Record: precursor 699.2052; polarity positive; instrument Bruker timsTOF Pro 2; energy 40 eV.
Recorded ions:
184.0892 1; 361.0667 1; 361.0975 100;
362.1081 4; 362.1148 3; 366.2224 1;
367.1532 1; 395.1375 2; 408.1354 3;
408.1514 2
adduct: [2M+Na]+
formula: C16H16F2N2O4
